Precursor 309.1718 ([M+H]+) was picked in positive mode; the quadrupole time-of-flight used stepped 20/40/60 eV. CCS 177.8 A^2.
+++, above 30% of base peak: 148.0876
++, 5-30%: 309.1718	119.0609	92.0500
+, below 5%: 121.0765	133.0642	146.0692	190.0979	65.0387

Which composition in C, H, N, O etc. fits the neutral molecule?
C18H20N4O
Output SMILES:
O=C(CCN1CCc2cncnc2C1)N1CCc2ccccc21
